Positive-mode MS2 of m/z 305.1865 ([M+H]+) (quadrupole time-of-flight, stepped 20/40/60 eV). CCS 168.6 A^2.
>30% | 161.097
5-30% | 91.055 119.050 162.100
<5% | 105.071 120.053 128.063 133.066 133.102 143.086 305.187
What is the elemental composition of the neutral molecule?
C17H24N2O3
Putative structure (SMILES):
CC1OCCN(Cc2cccc3c2OC(C)(C)C3)C1C(N)=O
